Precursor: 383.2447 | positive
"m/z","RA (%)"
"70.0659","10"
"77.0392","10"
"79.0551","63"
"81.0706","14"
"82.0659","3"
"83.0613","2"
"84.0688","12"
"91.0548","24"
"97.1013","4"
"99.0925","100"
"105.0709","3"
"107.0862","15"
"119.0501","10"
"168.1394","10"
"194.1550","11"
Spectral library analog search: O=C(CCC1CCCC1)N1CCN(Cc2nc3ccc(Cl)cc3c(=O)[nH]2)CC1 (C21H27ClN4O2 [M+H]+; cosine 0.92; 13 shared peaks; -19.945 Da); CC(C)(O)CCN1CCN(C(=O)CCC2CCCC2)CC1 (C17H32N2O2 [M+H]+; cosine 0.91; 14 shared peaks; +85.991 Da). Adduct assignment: [M+H]+. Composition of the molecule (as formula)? C22H30N4O2. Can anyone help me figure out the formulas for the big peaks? 99.0925 C5H11N2+; 91.0548 C7H7+; 79.0551 C6H7+. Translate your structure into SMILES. C1CN(Cc2noc(-c3ccccc3C)n2)CCN1C(=O)CCC1CCCC1. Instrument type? Bruker timsTOF Pro 2. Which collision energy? 60 eV. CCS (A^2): 209.7.
